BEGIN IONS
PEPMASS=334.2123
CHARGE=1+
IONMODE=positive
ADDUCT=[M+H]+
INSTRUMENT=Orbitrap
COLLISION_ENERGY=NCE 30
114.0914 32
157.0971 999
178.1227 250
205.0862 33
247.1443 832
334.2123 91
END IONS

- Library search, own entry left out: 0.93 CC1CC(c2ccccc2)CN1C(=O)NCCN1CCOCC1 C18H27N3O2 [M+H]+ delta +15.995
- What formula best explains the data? C18H27N3O3
- formula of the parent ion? C18H28N3O3+
- Main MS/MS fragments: 247.1443 C14H19N2O2+, 178.1227 C11H16NO+, 157.0971 C7H13N2O2+
- What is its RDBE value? 7
- Please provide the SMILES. O=C(NCCN1CCOCC1)N1CCCOC(c2ccccc2)C1
